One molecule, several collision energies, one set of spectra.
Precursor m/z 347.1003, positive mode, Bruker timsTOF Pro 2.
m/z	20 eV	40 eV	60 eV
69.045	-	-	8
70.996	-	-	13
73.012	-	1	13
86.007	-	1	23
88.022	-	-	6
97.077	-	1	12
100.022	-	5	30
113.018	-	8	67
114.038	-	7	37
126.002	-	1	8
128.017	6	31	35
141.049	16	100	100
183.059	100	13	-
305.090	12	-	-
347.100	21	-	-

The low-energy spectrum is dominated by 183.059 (C8H11N2OS+), the high-energy spectrum by 141.049 (C6H9N2S+).
- How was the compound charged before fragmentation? [M+H]+
- Exercise: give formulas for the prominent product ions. 305.090 C14H17N4S2+; 183.059 C8H11N2OS+; 141.049 C6H9N2S+; 113.018 C4H5N2S+; 100.022 C4H6NS+; 86.007 C3H4NS+
- What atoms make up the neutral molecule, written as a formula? C16H18N4OS2
- What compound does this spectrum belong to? N-(4-{[(3-cyano-4,6-dimethylpyridin-2-yl)sulfanyl]methyl}-1,3-thiazol-2-yl)-N-ethylacetamide
- Please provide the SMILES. CCN(C(C)=O)c1nc(CSc2nc(C)cc(C)c2C#N)cs1
